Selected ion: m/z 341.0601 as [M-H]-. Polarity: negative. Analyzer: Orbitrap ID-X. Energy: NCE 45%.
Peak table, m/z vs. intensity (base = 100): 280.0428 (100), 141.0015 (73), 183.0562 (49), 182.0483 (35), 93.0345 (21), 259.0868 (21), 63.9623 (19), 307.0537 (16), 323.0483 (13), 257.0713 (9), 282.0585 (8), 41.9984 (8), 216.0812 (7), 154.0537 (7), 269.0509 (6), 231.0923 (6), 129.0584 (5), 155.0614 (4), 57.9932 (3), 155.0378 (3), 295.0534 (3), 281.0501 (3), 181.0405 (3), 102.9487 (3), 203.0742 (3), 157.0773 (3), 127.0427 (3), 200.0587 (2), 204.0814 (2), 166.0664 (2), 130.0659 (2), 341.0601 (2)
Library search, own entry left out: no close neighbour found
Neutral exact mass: 342.0674
Candidate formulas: C17H14N2O4S (-0.2 ppm), C12H12ClF5N4 (+0.9 ppm), C14H18ClF3O2S (+1.6 ppm), C12H14F4N2O3S (+3.7 ppm); 62 CHNOPSFCl formulas within 5 ppm
What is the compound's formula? C17H14N2O4S
Which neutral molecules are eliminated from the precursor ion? H2O (water) to 323.0483
Indicative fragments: 41.9984 = cyanate
Which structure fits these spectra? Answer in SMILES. O=C(C=CC#Cc1cccc(NS(=O)(=O)c2ccccc2)c1)NO
Compound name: oxamflatin
